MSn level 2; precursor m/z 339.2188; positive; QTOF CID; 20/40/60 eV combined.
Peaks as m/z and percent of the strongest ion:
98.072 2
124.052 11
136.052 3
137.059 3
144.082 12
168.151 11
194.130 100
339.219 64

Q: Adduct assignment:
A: [M+H]+
Q: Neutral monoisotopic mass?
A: 338.2107
Q: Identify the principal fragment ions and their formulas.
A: 194.130 C10H16N3O+, 168.151 C9H18N3+, 144.082 C10H10N+, 137.059 C6H7N3O+, 124.052 C5H6N3O+
Q: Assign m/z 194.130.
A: C10H16N3O+
Q: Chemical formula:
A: C20H26N4O
Q: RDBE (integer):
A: 10
Q: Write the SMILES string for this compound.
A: C(Cc1cc(NC(=O)Cc2c[nH]c3cccc(C)c23)n(C)n1)C(C)C
